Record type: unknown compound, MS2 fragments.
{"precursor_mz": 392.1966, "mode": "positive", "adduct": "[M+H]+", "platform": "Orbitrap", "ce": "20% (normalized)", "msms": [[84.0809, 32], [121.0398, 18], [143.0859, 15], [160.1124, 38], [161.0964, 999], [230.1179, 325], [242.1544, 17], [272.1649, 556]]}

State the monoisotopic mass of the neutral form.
391.1896
Any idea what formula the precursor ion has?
C23H26N3O3+
Give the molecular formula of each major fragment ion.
272.1649 C17H22NO2+, 230.1179 C14H16NO2+, 161.0964 C11H13O+
How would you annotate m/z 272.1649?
C17H22NO2+
Q: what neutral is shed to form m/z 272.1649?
C6H4N2O
Marker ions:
84.0809 = tetrahydropyridinium (piperidine type)
Based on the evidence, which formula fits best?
C23H25N3O3
Equivalents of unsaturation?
13
Functional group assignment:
amide; nitrile; benzene ring; pyridine; piperidine
Predicted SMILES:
N#Cc1cccnc1OC1CCN(C(=O)C2(c3ccccc3)CCOCC2)CC1
